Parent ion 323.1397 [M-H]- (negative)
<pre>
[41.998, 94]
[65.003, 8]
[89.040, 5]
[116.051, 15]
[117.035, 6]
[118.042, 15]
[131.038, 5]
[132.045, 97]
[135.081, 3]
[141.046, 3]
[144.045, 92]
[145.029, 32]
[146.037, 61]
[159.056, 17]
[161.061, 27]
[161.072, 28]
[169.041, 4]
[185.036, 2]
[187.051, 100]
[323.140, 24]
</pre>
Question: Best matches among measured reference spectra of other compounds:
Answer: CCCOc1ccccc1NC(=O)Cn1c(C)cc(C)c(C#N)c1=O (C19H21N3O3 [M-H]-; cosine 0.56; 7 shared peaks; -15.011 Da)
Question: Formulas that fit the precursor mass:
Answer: C9H18F2N8O3 (-0.1 ppm), C15H24F3O2P (+1.2 ppm), C19H20N2O3 (-1.3 ppm), C14H20F4N2O2 (+2.7 ppm); 22 CHNOPSFCl formulas within 5 ppm
Question: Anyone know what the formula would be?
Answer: C19H20N2O3
Question: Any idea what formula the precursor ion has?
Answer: C19H19N2O3-
Question: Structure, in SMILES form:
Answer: COc1cc(CC(=O)Nc2cccc3c2CCNC3=O)ccc1C
Question: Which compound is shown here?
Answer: 2-(3-methoxy-4-methylphenyl)-N-(1-oxo-1,2,3,4-tetrahydroisoquinolin-5-yl)acetamide
Question: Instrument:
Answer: Orbitrap ID-X, MSn scans merged into one pseudo-MS2
Question: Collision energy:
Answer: merged NCE 20/30/40/60
